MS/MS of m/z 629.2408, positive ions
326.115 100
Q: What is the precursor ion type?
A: [2M+Na]+
Q: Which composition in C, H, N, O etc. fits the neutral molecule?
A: C12H21N3O4S
Q: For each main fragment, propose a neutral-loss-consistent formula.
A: 326.115 C12H21N3NaO4S+
Q: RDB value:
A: 4
Q: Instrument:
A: Bruker timsTOF Pro 2
Q: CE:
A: 20 eV
Q: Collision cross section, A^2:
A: 243.4
